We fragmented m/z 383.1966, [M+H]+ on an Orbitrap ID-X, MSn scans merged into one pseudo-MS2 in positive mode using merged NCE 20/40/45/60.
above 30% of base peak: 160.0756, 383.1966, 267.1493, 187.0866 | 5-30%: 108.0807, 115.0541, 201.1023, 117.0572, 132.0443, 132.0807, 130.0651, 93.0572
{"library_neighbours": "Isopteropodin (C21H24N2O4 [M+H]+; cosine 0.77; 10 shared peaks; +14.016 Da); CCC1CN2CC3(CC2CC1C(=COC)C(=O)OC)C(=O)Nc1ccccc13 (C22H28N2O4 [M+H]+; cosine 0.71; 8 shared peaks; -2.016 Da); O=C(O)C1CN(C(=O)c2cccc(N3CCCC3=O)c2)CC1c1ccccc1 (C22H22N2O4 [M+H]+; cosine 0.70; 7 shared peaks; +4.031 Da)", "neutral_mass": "382.1893", "formula": "C22H26N2O4", "class": "Organoheterocyclic compounds / Indolizidines", "smiles": "C1(C(=COC)C(=O)OC)CC2N(CCC23C(=O)Nc2ccccc23)CC1C=C", "reported_from": "Uncaria rhynchophylla, Uncaria sinensis, Mitragyna speciosa and 9 more"}
